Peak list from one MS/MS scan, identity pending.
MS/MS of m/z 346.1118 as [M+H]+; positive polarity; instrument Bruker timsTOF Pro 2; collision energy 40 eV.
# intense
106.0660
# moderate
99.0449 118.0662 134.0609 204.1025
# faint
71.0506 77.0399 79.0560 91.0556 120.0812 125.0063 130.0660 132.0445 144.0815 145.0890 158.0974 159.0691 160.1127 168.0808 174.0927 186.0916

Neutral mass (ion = [M+H]+): 346.1118 - 1.0073 = 345.1045 Da.
Accurate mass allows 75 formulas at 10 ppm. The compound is C18H19NO4S (+3.0 ppm, 10 rings plus double bonds).
Diagnostic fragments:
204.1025 C12H14NO2+, loss of C6H6O2S
134.0609 C8H8NO+, loss of C10H12O3S
118.0662 C8H8N+, loss of C10H12O4S
106.0660 C7H8N+, loss of C11H12O4S
99.0449 C5H7O2+, loss of C13H13NO2S
Which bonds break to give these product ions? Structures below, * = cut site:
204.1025 *Cc1ccccc1NC(=O)C1CCOC1
134.0609 *Cc1ccccc1NC(*)=O
106.0660 *Cc1ccccc1N*
99.0449 *C(=O)C1CCOC1
Taken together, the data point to c1ccccc1S(=O)(=O)Cc1ccccc1NC(=O)C1CCOC1 (C18H19NO4S).
